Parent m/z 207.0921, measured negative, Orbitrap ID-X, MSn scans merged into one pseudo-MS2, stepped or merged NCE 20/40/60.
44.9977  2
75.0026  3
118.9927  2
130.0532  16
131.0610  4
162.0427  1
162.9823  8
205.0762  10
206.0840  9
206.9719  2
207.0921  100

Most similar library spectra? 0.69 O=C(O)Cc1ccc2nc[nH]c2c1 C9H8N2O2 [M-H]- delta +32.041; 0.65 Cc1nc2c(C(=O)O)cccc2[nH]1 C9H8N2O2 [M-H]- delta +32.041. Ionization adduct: [M-H]-. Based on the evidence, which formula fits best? C14H12N2. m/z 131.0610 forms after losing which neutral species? C6H4. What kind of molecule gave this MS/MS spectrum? Benzimidazoles. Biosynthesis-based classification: Alkaloids; Anthranilic acid alkaloids; Phenazine alkaloids. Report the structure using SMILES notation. c1ccc(Cc2nc3ccccc3[nH]2)cc1. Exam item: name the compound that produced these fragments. Bendazol.
